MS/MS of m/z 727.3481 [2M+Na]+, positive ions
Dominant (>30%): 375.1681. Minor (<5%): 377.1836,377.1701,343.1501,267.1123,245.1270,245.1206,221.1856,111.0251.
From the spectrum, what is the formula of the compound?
C21H24N2O3
Elemental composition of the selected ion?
C42H48N4NaO6+
Which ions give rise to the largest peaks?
375.1681 C21H24N2NaO3+; 245.1270 C12H18N2NaO2+
Structural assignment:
Cc1ccc(OCCCC(=O)N2CCCc3c(C(N)=O)cccc32)cc1
Which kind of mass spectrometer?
Bruker timsTOF Pro 2
Which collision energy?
60 eV
CCS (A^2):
259.2
